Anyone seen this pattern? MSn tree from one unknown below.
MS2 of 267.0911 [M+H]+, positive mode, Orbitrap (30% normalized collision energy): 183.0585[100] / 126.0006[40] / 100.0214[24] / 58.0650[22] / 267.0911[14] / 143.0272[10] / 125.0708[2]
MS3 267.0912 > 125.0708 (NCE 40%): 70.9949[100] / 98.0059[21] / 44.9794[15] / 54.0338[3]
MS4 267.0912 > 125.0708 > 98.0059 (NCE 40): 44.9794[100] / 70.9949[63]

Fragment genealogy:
C11H15N4O2S+ -(C5H6N2OS)-> C6H9N2O+
Molecular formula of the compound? C11H14N4O2S. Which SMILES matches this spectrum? Cc1nc(C(C)(C)NC(=O)c2scnc2C)no1.
